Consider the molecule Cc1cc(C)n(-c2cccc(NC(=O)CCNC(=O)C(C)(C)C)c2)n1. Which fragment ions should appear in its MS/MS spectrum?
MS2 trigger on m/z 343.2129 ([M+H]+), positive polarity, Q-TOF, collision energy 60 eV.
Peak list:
30-100%: m/z 132.0690 188.1189
5-30%: m/z 103.0550 120.0818 130.0656 145.0765 146.0841 147.0894 148.0884 156.0688 171.0923 172.0955 173.0960 187.1107 242.1299
0-5%: m/z 92.0497 144.0818 159.0924 160.0968 230.1297
